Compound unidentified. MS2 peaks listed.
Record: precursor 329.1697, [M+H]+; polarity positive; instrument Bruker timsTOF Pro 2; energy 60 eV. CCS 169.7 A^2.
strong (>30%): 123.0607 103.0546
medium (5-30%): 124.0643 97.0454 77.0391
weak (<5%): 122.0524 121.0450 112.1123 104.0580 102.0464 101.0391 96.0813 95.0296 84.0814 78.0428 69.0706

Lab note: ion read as [M+H]+, so M = 329.1697 - 1.0073 = 328.1624 Da.
Mass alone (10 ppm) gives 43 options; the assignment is C16H25FN2O2S, error +1.1 ppm, RDBE 5.
Diagnostic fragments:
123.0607 C8H8F+, loss of C8H18N2O2S
112.1123 C7H14N+, loss of C9H12FNO2S
103.0546 C8H7+, loss of C8H19FN2O2S
97.0454 C6H6F+, loss of C10H20N2O2S
77.0391 C6H5+, loss of C10H21FN2O2S; phenyl
Which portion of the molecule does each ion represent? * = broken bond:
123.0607 *Cc1ccc(C)cc1F
112.1123 *C1CCN(C)C(C)C1
103.0546 *Cc1ccc(C)cc1*
97.0454 *c1ccc(*)c(F)c1
Formula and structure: C16H25FN2O2S; Cc1ccc(CS(=O)(=O)N(C)C2CCN(C)C(C)C2)c(F)c1
